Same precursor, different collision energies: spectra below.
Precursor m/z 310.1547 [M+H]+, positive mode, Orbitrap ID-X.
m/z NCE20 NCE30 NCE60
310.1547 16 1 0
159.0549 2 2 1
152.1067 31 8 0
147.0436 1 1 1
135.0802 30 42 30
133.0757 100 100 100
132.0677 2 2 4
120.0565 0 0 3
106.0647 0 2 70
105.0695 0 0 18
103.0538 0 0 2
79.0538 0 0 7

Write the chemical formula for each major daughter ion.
152.1067 C9H14NO+, 135.0802 C9H11O+, 133.0757 C8H9N2+, 106.0647 C7H8N+, 105.0695 C8H9+
Formula:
C18H19N3O2
Any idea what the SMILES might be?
COc1cccc(CCNC(=O)Nc2c[nH]c3ccccc23)c1
